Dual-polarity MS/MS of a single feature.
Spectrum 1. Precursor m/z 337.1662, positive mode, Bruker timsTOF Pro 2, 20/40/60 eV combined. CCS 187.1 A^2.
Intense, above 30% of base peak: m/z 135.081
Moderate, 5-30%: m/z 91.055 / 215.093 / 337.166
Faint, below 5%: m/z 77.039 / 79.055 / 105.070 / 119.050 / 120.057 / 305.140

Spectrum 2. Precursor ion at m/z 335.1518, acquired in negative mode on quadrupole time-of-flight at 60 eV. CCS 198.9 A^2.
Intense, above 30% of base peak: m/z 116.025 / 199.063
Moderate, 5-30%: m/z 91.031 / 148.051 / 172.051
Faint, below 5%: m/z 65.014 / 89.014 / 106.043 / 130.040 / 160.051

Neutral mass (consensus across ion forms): 336.1589 from 337.1662 as [M+H]+; 336.1591 from 335.1518 as [M-H]-
1. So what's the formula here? C19H20N4O2
2. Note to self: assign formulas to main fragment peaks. from the [M-H]- precursor, 199.063 C10H7N4O-; 172.051 C9H6N3O-; 91.031 C5H3N2-
3. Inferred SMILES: COc1ccc(CNc2ccc(-c3nc(C)cc(=O)[nH]3)cn2)cc1C
